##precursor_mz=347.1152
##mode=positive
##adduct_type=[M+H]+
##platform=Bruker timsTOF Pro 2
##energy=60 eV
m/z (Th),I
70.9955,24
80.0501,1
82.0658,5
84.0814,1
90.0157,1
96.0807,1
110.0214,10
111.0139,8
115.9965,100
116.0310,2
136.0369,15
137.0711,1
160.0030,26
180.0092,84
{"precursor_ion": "C14H18F3N4OS+", "formula": "C14H17F3N4OS", "groups": "tertiary amine, piperidine, thiazole, trifluoromethyl", "smiles": "Cc1noc(C2CCN(Cc3cnc(CC(F)(F)F)s3)CC2)n1", "name": "4-(3-methyl-1,2,4-oxadiazol-5-yl)-1-{[2-(2,2,2-trifluoroethyl)-1,3-thiazol-5-yl]methyl}piperidine"}
